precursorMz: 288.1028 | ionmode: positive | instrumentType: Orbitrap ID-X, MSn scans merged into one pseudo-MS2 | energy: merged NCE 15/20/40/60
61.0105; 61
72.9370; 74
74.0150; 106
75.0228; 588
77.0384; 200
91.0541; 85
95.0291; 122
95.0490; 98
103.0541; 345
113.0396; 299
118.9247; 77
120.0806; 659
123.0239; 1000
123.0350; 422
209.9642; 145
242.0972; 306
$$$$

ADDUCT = [M+H]+
CANDIDATE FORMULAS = C9H22NO5PS (-0.4 ppm), C12H13N7S (+0.7 ppm), C16H14FNO3 (-0.9 ppm), C10H22ClNO4S (-1.0 ppm), C10H20Cl2FN3O (-4.3 ppm); 20 CHNOPSFCl formulas within 5 ppm
FORMULA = C16H14FNO3
FRAGMENTS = 242.0972 C15H13FNO+, 123.0239 C7H4FO+, 120.0806 C8H10N+, 103.0541 C8H7+, 95.0291 C6H4F+, 77.0384 C6H5+, 75.0228 C6H3+, 74.0150 C6H2+
SMILES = O=C(NC(Cc1ccccc1)C(=O)O)c1ccc(F)cc1
